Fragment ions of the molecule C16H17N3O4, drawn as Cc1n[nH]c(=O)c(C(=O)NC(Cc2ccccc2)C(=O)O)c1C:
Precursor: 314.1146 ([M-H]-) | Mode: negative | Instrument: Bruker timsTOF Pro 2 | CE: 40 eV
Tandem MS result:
255.1016 (78), 240.0780 (93, C13H10N3O2-), 239.0827 (32, C14H11N2O2-), 197.0723 (261), 164.0466 (85, C7H6N3O2-), 150.0677 (101, C7H8N3O-), 150.0556 (28), 148.0512 (29, C7H6N3O-), 136.0407 (27, C7H6NO2-), 123.0570 (999, C6H7N2O-), 118.0663 (648, C8H8N-), 116.0509 (71, C8H6N-), 109.0410 (28, C5H5N2O-), 95.0616 (61, C5H7N2-), 91.0552 (24, C7H7-)
Collision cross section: 173.1
